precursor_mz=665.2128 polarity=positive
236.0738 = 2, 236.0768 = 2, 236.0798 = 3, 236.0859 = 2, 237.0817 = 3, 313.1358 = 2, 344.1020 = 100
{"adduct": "[2M+Na]+", "formula": "C18H15N3O3", "groups": "amide; benzene ring; pyrazole", "name": "N-(3-phenyl-1H-pyrazol-5-yl)-2,3-dihydro-1,4-benzodioxine-2-carboxamide", "smiles": "O=C(Nc1cc(-c2ccccc2)n[nH]1)C1COc2ccccc2O1", "instrument": "Bruker timsTOF Pro 2", "collision_energy": "60 eV", "ccs": "247.7"}
